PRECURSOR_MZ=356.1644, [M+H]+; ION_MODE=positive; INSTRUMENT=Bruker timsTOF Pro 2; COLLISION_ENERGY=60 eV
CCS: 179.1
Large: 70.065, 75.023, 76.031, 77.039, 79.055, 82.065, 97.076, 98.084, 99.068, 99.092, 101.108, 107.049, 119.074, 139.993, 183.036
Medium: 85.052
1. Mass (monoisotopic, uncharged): 355.1566
2. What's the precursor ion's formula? C16H26N3O4S+
3. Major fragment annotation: 183.036 C8H9NO2S+; 119.074 C8H9N+; 77.039 C6H5+; 75.023 C6H3+; 70.065 C4H8N+
4. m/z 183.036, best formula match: C8H9NO2S+
5. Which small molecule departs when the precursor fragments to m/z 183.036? C8H17N2O2
6. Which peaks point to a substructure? 77.039 = phenyl
7. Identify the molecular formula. C16H25N3O4S
8. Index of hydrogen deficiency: 6
9. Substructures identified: amide, tertiary amine, sulfonamide, benzene ring, piperazine
10. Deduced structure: CC(C)NS(=O)(=O)c1ccc(OCC(=O)N2CCN(C)CC2)cc1
